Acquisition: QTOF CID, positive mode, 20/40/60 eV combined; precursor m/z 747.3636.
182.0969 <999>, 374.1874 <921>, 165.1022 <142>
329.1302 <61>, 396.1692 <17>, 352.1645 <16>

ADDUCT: [2M+H]+
FORMULA: C23H23N3O2
GROUPS: amide, aniline nitrogen, benzene ring
SMILES: CCNC(=O)c1cccc(NC(=O)CNc2ccccc2-c2ccccc2)c1
